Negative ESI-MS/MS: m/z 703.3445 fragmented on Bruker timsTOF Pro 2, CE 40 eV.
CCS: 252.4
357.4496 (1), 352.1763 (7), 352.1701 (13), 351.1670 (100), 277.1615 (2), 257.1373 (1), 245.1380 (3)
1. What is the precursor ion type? [2M-H]-
2. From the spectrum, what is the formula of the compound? C16H24N4O5
3. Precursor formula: C32H47N8O10-
4. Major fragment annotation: 351.1670 C16H23N4O5-
